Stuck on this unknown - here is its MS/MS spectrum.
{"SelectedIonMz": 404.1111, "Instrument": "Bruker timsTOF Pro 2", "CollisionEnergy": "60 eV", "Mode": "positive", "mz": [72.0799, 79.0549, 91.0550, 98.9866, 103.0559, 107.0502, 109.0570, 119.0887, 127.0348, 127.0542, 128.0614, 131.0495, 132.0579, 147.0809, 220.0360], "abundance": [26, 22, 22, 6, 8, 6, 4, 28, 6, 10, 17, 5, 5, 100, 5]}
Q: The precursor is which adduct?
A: [M+Na]+
Q: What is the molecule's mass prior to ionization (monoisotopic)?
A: 381.1210
Q: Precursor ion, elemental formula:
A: C19H21F2NNaO3S+
Q: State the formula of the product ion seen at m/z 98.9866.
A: C2H4NaOS+
Q: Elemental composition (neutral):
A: C19H21F2NO3S
Q: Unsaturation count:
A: 9
Q: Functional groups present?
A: sulfonamide; benzene ring; aryl fluoride
Q: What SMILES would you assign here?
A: CCN(Cc1c(F)cccc1F)S(=O)(=O)CCc1ccc2c(c1)CCO2
